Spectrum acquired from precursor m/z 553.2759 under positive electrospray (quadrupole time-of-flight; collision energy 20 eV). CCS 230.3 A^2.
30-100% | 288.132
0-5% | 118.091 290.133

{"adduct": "[2M+Na]+", "formula": "C13H19N3O3", "precursor_ion": "C26H38N6NaO6+"}
